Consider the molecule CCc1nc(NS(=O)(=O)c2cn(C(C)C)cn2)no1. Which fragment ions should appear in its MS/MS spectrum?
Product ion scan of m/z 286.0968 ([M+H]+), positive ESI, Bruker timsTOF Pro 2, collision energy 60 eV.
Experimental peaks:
67.0297 63 = C3H3N2+ / 80.0502 28 = C5H6N+ / 81.0576 26 / 87.0017 57 = C2H3N2S+ / 93.0458 17 = C5H5N2+ / 109.0766 36 = C6H9N2+ / 114.0666 18 = C4H8N3O+ / 130.9910 100 = C3H3N2O2S+
